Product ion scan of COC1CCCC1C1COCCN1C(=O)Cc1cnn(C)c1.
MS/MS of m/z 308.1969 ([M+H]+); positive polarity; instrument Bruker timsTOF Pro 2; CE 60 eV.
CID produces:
95.061 999 C5H7N2+
86.061 349 C4H8NO+
123.056 54 C6H7N2O+
91.054 32 C7H7+
Ion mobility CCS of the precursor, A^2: 170.6
